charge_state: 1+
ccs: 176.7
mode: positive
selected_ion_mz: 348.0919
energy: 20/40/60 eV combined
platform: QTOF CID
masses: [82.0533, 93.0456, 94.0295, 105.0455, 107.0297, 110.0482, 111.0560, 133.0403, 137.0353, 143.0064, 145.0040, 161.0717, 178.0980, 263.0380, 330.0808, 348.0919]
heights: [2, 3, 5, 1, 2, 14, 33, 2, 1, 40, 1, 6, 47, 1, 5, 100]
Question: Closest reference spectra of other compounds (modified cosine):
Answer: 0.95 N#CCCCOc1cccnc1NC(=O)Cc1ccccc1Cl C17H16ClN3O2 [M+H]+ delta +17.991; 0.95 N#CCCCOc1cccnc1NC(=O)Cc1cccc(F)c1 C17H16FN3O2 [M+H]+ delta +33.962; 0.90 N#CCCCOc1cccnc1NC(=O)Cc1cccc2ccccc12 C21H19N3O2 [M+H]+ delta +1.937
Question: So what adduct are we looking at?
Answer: [M+H]+
Question: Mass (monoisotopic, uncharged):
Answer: 347.0837
Question: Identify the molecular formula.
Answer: C17H15ClFN3O2
Question: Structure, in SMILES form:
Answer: N#CCCCOc1cccnc1NC(=O)Cc1c(F)cccc1Cl
